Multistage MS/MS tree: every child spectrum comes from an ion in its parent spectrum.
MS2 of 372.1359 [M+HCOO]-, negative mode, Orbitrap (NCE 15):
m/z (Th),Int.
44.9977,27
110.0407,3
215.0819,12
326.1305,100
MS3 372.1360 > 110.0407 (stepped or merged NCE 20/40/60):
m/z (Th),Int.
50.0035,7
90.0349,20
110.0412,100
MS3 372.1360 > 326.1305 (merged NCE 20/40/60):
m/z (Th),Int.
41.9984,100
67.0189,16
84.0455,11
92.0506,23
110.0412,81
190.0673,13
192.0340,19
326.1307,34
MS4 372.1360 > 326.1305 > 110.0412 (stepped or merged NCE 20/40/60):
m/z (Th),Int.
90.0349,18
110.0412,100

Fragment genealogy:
C19H19FN3O4- -(C13H14N2O4)-> C6H5FN-
C19H19FN3O4- -(CH2O2)-> C18H17FN3O2- -(C12H12N2O2)-> C6H5FN-
- Elemental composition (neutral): C18H18FN3O2
- Can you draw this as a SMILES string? O=C(Nc1cccc(F)c1)NC1CCCN(c2ccccc2)C1=O
